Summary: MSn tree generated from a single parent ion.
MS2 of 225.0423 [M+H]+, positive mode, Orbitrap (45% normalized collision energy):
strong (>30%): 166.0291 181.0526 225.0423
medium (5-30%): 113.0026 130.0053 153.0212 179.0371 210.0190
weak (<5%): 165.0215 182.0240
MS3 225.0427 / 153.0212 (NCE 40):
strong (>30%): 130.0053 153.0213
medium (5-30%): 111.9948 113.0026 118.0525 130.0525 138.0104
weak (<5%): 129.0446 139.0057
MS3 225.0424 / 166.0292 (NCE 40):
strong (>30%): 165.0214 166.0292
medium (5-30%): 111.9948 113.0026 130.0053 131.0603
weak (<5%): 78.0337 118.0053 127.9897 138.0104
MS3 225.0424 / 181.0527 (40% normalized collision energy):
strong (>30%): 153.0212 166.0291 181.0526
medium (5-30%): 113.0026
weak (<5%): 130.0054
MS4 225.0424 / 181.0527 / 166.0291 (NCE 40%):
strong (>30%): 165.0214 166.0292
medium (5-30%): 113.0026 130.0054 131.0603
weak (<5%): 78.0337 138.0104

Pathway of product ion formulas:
C10H10ClN2O2+, minus C3H4O2 gives C7H6ClN2+
C10H10ClN2O2+, minus C2H3O2 gives C8H7ClN2+
C10H10ClN2O2+, minus CO2 gives C9H10ClN2+, minus CH3 gives C8H7ClN2+
{"formula": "C10H9ClN2O2", "smiles": "CCc1nc2ccc(Cl)cn2c1C(=O)O"}
